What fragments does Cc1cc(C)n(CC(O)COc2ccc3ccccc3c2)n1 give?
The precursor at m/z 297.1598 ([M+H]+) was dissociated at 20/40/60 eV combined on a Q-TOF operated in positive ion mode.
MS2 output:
mz: 95.0604, 97.0762, 109.0763, 115.0546, 123.0920, 127.0546, 129.0697, 135.0922, 137.1078, 153.0705, 153.1029, 154.0770, 155.0861, 165.0703, 183.0810, 297.1601
I(rel): 2, 13, 49, 4, 2, 9, 4, 10, 5, 4, 100, 2, 5, 3, 3, 44
